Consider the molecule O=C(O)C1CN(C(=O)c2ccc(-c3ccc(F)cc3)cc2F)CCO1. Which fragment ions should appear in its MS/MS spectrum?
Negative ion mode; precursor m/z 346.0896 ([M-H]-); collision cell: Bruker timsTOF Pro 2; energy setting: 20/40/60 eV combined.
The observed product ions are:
30-100%:
119.030 169.046 189.052 346.090
5-30%:
302.098
0-5%:
143.029
CCS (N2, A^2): 199.6
